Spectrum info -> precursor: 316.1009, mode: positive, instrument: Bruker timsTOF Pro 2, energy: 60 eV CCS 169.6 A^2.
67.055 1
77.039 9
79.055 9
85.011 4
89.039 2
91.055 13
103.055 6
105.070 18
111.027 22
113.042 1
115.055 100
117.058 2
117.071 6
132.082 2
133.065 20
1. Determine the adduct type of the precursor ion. [M+H]+
2. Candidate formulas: C10H17N7OS2 (+0.1 ppm), C10H23ClN3O2PS (-0.3 ppm), C17H17NO3S (+2.3 ppm), C12H17F4NO2S (+6.4 ppm), C17H14FNO4 (+9.3 ppm); 50 CHNOPSFCl formulas within 10 ppm
3. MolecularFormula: C17H17NO3S
4. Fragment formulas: 133.065 C9H9O+, 115.055 C9H7+, 111.027 C6H7S+, 105.070 C8H9+, 103.055 C8H7+, 91.055 C7H7+, 79.055 C6H7+, 77.039 C6H5+
5. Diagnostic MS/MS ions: 91.055 = benzyl/tropylium, 77.039 = phenyl
6. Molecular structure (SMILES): CC(C(=O)NC1CC(C(=O)O)c2ccccc21)c1cccs1
